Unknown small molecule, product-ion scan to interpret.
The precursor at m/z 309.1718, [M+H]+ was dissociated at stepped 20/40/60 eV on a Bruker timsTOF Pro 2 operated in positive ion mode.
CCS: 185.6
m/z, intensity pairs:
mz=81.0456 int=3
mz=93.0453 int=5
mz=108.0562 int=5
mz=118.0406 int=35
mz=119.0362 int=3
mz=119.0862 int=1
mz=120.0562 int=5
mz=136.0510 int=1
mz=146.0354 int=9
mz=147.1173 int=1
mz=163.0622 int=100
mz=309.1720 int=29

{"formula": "C18H20N4O", "smiles": "C(C)(C)(NC(=O)c1ccc2nncn2c1)c1ccc(CC)cc1"}
